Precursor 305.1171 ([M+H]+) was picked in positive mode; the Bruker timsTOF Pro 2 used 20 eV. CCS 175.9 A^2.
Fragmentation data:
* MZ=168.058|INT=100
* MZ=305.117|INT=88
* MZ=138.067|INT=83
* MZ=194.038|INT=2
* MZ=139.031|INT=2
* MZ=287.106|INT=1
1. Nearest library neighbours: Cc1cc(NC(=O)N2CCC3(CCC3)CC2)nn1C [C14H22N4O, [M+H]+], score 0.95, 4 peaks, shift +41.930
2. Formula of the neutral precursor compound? C15H17ClN4O
3. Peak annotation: 168.058 C9H11ClN+; 138.067 C6H8N3O+
4. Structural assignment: Cc1cc(NC(=O)N2CCc3ccc(Cl)cc3C2)nn1C
